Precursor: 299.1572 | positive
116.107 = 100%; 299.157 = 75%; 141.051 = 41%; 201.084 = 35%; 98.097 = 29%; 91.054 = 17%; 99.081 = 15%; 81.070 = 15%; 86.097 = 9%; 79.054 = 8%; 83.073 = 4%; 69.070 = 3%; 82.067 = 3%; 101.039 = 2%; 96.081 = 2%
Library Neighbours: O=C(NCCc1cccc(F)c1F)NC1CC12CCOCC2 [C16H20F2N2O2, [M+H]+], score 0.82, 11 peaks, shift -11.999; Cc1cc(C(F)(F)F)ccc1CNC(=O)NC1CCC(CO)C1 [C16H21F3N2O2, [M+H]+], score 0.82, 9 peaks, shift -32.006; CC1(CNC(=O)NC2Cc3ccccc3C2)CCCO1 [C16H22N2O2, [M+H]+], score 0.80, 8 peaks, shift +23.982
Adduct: [M+H]+
Formula: C15H20F2N2O2
Diagnostic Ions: 91.054 = benzyl/tropylium
Smiles: CC1(C)OCCC1NC(=O)NCc1ccc(C(F)F)cc1
Instrument: Bruker timsTOF Pro 2
Collision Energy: 20/40/60 eV combined
Ccs: 167.0
